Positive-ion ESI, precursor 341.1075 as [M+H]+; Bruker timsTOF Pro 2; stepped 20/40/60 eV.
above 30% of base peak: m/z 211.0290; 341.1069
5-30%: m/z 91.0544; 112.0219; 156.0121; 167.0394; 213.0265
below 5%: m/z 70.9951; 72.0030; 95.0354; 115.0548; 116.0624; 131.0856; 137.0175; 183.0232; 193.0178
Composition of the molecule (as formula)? C17H16N4O2S. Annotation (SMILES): Cc1nc(-c2nnc[nH]2)sc1C(=O)OC1(Cc2ccccc2)CC1. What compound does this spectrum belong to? 1-benzylcyclopropyl 4-methyl-2-(4H-1,2,4-triazol-3-yl)-1,3-thiazole-5-carboxylate.
